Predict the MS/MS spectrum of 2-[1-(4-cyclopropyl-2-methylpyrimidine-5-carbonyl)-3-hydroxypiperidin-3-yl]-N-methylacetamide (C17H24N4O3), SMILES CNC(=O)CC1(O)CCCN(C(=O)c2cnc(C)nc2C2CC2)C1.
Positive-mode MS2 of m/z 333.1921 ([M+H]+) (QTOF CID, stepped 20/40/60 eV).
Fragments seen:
minor (up to 5%) | 65.039,134.060,138.092,163.086,284.140
intermediate (5 to 30%) | 92.050,93.034,96.081,106.066,120.045,132.069,133.076,155.118,260.139
dominant (over 30%) | 161.071,315.182,333.192
